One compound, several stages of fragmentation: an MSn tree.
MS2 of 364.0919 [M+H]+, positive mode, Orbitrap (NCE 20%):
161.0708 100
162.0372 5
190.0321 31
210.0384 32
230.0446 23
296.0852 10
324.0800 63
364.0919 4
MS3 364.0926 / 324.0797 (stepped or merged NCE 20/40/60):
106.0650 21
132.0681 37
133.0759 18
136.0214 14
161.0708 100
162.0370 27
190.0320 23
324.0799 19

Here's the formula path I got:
C17H16F2N3O2S+, minus F2H2 gives C17H14N3O2S+
Q: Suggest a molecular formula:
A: C17H15F2N3O2S
Q: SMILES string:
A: C(CNC(=O)c1ccccc1SC(F)F)n1cc(-c2ccoc2)cn1
